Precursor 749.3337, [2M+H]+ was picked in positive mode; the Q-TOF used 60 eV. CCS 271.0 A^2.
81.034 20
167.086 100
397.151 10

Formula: C23H22N2O3
Groups: amide; lactam; benzene ring; furan
Name: N-(diphenylmethyl)-1-[(furan-2-yl)methyl]-5-oxopyrrolidine-3-carboxamide
Smiles: O=C(NC(c1ccccc1)c1ccccc1)C1CC(=O)N(Cc2ccco2)C1
